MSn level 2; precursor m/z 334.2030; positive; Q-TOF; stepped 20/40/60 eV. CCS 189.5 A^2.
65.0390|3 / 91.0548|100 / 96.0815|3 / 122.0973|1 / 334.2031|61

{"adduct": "[M+H]+", "candidate_formulas": "C20H23N5 (+1.1 ppm), C11H26F3N5O3 (-9.2 ppm), C12H24FN7O3 (+9.8 ppm), C18H33Cl2N (-9.8 ppm); 23 CHNOPSFCl formulas within 10 ppm", "formula": "C20H23N5", "fragments": "96.0815 C6H10N+; 91.0548 C7H7+", "smiles": "c1ccccc1CN1CCCC2CN(c3cnc(C#N)cn3)CCC21"}
